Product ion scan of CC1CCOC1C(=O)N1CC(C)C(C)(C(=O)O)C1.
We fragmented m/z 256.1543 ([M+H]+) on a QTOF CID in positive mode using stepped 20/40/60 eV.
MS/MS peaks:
81.070	5
85.065	74
98.097	27
126.092	7
142.087	3
144.102	50
210.150	3
256.155	100
